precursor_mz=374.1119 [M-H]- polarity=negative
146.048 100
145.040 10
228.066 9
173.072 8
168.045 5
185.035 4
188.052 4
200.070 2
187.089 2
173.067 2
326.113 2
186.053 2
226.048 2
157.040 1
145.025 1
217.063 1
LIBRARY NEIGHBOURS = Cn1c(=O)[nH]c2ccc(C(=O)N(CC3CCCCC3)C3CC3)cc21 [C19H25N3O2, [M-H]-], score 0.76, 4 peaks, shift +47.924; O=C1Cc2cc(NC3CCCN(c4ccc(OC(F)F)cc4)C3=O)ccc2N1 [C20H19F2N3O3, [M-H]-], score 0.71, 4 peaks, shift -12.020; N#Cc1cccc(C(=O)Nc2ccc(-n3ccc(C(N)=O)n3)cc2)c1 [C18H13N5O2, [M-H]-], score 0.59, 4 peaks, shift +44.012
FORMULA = C19H16F3N3O2
RDBE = 12
SMILES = FC(F)(F)c1ccccc1N1CCC(Nc2ccc3c(c2)CC(=O)N3)C1=O
NAME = 5-({2-oxo-1-[2-(trifluoromethyl)phenyl]pyrrolidin-3-yl}amino)-2,3-dihydro-1H-indol-2-one
INSTRUMENT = Bruker timsTOF Pro 2
COLLISION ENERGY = 40 eV
CCS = 197.8
